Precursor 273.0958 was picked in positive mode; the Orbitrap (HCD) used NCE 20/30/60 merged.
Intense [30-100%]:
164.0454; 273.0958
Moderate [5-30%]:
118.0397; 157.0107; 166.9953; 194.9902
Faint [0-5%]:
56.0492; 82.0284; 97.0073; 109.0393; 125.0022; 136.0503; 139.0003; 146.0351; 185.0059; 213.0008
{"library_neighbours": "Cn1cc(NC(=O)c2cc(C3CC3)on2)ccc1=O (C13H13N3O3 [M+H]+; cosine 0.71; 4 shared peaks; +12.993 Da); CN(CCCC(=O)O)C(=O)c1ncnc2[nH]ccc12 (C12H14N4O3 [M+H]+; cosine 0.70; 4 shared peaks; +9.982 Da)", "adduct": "[M+H]+", "neutral_mass": "272.0885", "candidate_formulas": "C11H11F3N4O (+0.1 ppm), C11H19F3S2 (+1.8 ppm), C12H16O7 (-4.0 ppm); 16 CHNOPSFCl formulas within 5 ppm", "formula": "C11H11F3N4O", "groups": "amide, imidazole, pyrimidine, trifluoromethyl", "smiles": "CCN(CC(F)(F)F)C(=O)c1cn2cccnc2n1"}
